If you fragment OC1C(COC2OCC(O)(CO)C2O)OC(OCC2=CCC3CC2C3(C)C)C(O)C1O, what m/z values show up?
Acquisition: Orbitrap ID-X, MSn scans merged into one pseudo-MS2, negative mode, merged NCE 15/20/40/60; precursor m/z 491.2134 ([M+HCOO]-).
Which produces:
# Intense, > 30 %
445.2055 [C21H33O10-] / 161.0454 [C6H9O5-] / 113.0244 [C5H5O3-] / 101.0243 [C4H5O3-] / 85.0294 [C4H5O2-] / 73.0293 [C3H5O2-] / 71.0137 [C3H3O2-] / 59.0136 [C2H3O2-]
# Moderate, 5–30 %
313.1637 / 159.0298 [C6H7O5-] / 125.0243 [C6H5O3-] / 99.0086 [C4H3O3-] / 95.0137 [C5H3O2-] / 89.0243 [C3H5O3-] / 83.0137 [C4H3O2-] / 57.0344 [C3H5O-] / 55.0187 [C3H3O-] / 44.9980 [CHO2-] / 43.0187 [C2H3O-] / 41.0031 [C2HO-]
